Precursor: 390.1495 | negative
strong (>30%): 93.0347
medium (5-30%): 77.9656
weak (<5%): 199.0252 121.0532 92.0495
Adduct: [M-H]-
Formula: C19H25N3O4S
Smiles: Cc1[nH]c(C(=O)N2CCC(COc3ccccc3)CC2)c(C)c1S(N)(=O)=O
Instrument: Bruker timsTOF Pro 2
Collision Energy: 60 eV
Ccs: 205.7
